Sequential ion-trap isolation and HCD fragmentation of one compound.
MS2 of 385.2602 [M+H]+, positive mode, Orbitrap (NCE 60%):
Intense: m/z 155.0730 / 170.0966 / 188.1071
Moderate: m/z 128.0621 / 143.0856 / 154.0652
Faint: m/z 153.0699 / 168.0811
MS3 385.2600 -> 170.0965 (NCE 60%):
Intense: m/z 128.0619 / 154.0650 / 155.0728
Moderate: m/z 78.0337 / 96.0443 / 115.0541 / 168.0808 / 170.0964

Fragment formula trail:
C22H33N4O2+ -(C10H21N3O2)-> C12H12N+
Formula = C22H32N4O2
Smiles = Cc1ccc(N2CCCC2)c(C(=O)NC2CCN(C3CCN(C)C3=O)CC2)c1
